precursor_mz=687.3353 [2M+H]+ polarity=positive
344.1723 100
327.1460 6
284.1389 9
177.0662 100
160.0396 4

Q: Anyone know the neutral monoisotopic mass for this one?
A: 343.1644
Q: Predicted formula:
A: C17H21N5O3
Q: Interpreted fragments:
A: 344.1723 C17H22N5O3+; 284.1389 C16H18N3O2+; 177.0662 C9H9N2O2+
Q: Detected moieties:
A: amide, urea, benzene ring, piperidine
Q: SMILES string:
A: Cc1noc(C2CCN(C(=O)c3ccc(CNC(N)=O)cc3)CC2)n1
Q: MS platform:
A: Bruker timsTOF Pro 2
Q: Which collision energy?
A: 40 eV
Q: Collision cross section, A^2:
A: 256.6
